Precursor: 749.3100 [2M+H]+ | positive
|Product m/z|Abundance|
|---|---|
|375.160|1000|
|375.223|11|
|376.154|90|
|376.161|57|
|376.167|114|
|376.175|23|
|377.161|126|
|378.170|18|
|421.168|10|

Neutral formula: C17H22N6O2S
Formula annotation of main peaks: 375.160 C17H23N6O2S+
Instrument: Bruker timsTOF Pro 2
Collision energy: 20 eV
CCS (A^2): 265.6
